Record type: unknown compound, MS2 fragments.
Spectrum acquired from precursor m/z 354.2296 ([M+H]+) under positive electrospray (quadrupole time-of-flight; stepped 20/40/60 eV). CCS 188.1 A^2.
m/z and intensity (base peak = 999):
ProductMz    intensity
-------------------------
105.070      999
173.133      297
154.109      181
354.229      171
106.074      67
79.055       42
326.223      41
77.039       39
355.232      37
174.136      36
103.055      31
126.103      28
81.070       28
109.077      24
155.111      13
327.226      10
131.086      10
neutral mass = 353.2216
precursor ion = C20H28N5O+
fragments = 173.133 C13H17+, 154.109 C6H12N5+, 105.070 C8H9+
diagnostic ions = 77.039 = phenyl
formula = C20H27N5O
rdbe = 10
groups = amide; benzene ring; piperidine
smiles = Cc1ccccc1C(C(=O)N1CCC(c2nn[nH]n2)CC1)C1CCCC1
